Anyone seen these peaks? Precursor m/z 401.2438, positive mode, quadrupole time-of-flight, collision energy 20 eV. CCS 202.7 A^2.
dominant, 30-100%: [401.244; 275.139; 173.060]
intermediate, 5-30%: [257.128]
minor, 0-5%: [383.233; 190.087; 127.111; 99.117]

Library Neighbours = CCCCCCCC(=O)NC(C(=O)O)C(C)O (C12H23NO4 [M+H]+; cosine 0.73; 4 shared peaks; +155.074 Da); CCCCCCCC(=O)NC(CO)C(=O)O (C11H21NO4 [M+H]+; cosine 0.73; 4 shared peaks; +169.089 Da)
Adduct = [M+H]+
Candidate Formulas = C23H32N2O4 (+0.8 ppm), C17H34F2N2O6 (-4.9 ppm), C13H34Cl2N10 (+5.1 ppm), C22H35F2O2P (+5.6 ppm), C18H30F2N6O2 (-8.3 ppm); 62 CHNOPSFCl formulas within 10 ppm
Formula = C23H32N2O4
Precursor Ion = C23H33N2O4+
Smiles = CCc1oc2ccccc2c1C(=O)NC1CN(C(=O)C(C)C(CC)CC)CC1O
Name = rac-2-ethyl-N-[(3R,4R)-1-(3-ethyl-2-methylpentanoyl)-4-hydroxypyrrolidin-3-yl]-1-benzofuran-3-carboxamide
